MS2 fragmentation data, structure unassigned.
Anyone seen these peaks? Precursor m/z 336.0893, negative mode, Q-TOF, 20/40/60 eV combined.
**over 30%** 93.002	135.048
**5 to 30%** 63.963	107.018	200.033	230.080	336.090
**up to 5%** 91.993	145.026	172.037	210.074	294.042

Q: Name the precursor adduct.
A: [M-H]-
Q: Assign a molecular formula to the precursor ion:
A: C14H17F3NO3S-
Q: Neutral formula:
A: C14H18F3NO3S
Q: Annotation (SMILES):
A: c1cc(CNC(=O)C(C)S(=O)(=O)C(C)C)ccc1C(F)(F)F
Q: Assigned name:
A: 2-(propane-2-sulfonyl)-N-{[4-(trifluoromethyl)phenyl]methyl}propanamide
